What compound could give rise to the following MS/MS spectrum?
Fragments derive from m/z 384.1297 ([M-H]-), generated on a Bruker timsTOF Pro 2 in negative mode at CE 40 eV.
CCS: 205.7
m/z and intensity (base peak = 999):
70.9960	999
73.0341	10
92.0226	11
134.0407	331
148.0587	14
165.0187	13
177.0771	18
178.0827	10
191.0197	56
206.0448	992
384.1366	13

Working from [M-H]-: M = 384.1297 + 1.0073 = 385.1370 Da.
Elemental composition C19H20FN5OS (-0.7 ppm, RDBE 12), picked from 106 formulas within 10 ppm.
Main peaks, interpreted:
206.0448 C11H9FNS-, loss of C8H10N4O
191.0197 C10H6FNS-, loss of C9H13N4O
Substructure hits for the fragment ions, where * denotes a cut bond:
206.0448 *c1sc(Cc2ccc(F)cc2)nc1C
191.0197 *c1nc(Cc2ccc(F)cc2)sc1*
The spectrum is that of N-{[2-(dimethylamino)pyrimidin-4-yl]methyl}-2-[(4-fluorophenyl)methyl]-4-methyl-1,3-thiazole-5-carboxamide, C19H20FN5OS, SMILES Fc1ccc(Cc2nc(C)c(C(=O)NCc3ccnc(N(C)C)n3)s2)cc1.
